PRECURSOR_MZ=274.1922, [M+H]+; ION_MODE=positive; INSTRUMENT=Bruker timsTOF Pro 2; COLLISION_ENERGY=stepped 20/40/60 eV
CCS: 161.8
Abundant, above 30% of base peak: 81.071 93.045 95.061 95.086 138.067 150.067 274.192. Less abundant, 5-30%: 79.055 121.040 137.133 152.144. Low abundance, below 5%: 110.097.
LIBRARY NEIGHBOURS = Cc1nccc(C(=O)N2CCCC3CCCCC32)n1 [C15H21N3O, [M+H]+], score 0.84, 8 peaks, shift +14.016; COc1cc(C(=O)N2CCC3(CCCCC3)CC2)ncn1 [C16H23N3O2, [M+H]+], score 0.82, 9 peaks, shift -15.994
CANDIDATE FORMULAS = C13H24FN3O2 (-1.2 ppm), C16H23N3O (+3.0 ppm), C14H28NO2P (-3.1 ppm), C11H23F4N3 (+7.7 ppm), C13H27N3OS (-9.4 ppm); 7 CHNOPSFCl formulas within 10 ppm
FORMULA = C16H23N3O
GROUPS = amide, piperidine, pyrimidine
SMILES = Cc1nccc(C(=O)N2CCC(C)C3CCCCC32)n1
